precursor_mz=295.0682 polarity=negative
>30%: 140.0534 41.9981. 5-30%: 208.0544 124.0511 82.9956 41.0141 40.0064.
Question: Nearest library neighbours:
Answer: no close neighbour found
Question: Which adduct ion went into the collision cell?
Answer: [M-H]-
Question: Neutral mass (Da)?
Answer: 296.0766
Question: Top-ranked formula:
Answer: C12H16N4OS2
Question: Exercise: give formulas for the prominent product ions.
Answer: 140.0534 C7H10NS-, 82.9956 C4H3S-, 41.9981 CNO-
Question: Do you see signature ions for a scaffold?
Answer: 41.9981 = cyanate
Question: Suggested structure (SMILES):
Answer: CCc1nnc(NC(=O)N(C)C(C)c2cccs2)s1
Question: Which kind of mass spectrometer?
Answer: Orbitrap ID-X
Question: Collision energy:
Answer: 60% (normalized)
